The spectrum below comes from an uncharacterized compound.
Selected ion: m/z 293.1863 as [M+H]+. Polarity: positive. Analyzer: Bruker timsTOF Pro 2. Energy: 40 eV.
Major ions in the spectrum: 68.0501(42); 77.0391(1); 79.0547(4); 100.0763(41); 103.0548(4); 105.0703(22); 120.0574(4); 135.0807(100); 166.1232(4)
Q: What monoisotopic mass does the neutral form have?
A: 292.1787
Q: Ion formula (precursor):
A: C16H25N2O3+
Q: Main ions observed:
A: 135.0807 C9H11O+, 100.0763 C5H10NO+, 68.0501 C4H6N+
Q: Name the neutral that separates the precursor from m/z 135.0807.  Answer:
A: C7H14N2O2
Q: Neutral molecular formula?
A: C16H24N2O3
Q: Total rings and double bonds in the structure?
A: 6
Q: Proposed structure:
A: COc1ccccc1CCN(C)C(=O)C1CC(OC)CN1
